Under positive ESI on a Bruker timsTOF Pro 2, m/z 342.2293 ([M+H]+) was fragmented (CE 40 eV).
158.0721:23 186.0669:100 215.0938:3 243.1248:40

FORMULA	C19H27N5O
FRAGMENTS	243.1248 C13H15N4O+; 186.0669 C10H8N3O+; 158.0721 C9H8N3+
SMILES	O=C(NCCCN1CCCC(C)C1)c1cncc(-c2cnn(C)c2)c1
